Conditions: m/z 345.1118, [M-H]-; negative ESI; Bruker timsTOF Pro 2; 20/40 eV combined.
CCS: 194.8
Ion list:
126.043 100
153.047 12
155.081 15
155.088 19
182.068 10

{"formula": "C17H19ClN4O2", "smiles": "Clc1ccc(-c2nccc(C(=O)N(CC)CC(=O)NCC)n2)cc1"}
